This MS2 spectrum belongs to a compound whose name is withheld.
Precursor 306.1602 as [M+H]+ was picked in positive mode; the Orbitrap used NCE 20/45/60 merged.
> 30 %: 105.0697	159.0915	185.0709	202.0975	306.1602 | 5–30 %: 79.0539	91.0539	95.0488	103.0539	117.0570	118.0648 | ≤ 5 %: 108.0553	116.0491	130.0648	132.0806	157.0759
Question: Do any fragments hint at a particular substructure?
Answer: 91.0539 = benzyl/tropylium
Question: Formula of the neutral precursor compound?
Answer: C19H19N3O
Question: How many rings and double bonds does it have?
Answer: 12
Question: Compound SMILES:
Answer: Cc1cc(C(=O)NC(C)c2ccccc2)n(-c2ccccc2)n1
